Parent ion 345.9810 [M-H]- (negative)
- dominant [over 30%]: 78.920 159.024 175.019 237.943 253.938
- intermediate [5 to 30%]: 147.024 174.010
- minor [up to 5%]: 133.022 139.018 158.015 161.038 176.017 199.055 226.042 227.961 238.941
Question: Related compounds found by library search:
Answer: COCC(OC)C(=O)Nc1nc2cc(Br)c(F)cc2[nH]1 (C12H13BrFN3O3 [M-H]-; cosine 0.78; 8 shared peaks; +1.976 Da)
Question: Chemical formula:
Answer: C12H9BrF3N3O
Question: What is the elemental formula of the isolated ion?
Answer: C12H8BrF3N3O-
Question: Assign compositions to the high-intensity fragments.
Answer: 253.938 C8H2BrFN3O-; 175.019 C8H2FN3O-; 174.010 C8HFN3O-; 158.015 C8HFN3-; 78.920 Br-
Question: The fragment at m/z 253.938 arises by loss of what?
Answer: C4H6F2
Question: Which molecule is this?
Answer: N-(5-bromo-6-fluoro-1H-1,3-benzodiazol-2-yl)-1-(difluoromethyl)cyclopropane-1-carboxamide
Question: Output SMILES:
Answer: O=C(Nc1nc2cc(Br)c(F)cc2[nH]1)C1(C(F)F)CC1
Question: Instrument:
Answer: Bruker timsTOF Pro 2
Question: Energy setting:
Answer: 60 eV
Question: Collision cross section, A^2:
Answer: 163.6
